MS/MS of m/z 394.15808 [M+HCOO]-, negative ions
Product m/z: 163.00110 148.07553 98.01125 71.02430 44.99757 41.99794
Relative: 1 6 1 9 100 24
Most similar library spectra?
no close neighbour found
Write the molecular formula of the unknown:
C18H21F2N3O2
What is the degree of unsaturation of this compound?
9
Annotated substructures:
amide, benzene ring
Structure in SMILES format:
O=C(CCc1ccccc1)NCc1nc(C2CCC(F)(F)CC2)no1
MS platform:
Orbitrap ID-X
Which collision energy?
NCE 60%
